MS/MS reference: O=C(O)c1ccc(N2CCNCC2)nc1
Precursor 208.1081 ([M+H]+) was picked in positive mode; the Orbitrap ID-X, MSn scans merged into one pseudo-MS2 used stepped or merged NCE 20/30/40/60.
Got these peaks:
m/z: 165.0658,208.1082,137.0709,119.0603,120.0443,78.0337,191.0815,96.0443,147.0553,70.0649,44.0493
Abund: 100,47,21,6,6,6,5,5,5,4,3
